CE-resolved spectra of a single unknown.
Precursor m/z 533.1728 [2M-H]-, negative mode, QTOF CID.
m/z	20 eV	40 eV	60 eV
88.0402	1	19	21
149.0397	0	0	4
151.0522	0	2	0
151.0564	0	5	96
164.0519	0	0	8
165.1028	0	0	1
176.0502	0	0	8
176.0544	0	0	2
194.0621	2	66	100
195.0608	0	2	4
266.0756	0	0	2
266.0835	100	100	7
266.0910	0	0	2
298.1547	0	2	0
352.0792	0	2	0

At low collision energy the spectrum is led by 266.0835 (C13H13FNO4-); at high energy, 194.0621 (C10H9FNO2-) takes over.
Provide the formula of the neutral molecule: C13H14FNO4
2D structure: O=C(O)CCNC(=O)C1COc2ccc(F)cc2C1
